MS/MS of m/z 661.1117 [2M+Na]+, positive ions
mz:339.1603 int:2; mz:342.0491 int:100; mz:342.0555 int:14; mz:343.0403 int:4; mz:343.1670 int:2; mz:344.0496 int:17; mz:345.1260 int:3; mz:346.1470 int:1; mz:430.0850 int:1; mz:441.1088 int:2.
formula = C12H12F3N3O2S
instrument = Bruker timsTOF Pro 2
collision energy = 20 eV
ccs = 237.8
